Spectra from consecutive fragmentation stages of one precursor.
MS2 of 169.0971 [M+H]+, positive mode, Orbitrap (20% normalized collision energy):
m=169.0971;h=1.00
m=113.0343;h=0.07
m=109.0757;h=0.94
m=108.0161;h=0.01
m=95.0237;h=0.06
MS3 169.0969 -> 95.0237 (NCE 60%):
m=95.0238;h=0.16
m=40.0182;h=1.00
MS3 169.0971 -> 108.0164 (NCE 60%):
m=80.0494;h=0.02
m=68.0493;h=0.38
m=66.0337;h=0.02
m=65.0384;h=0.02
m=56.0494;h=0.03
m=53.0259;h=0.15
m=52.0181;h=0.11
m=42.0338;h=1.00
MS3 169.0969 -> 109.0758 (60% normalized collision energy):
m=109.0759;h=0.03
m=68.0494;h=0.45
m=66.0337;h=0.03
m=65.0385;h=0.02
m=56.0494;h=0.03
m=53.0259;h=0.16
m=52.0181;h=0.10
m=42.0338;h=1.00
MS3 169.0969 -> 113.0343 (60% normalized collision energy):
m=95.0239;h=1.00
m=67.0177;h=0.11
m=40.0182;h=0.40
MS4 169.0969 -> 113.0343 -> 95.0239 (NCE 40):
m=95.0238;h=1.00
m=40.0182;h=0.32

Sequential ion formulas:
C8H13N2O2+ -(C2H4O2)-> C6H9N2+
C8H13N2O2+ -(C4H8)-> C4H5N2O2+ -(H2O)-> C4H3N2O+
{"formula": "C8H12N2O2", "smiles": "Cc1nn(C)cc1CCC(=O)O", "name": "3-(1,3-dimethyl-1H-pyrazol-4-yl)propanoic acid"}
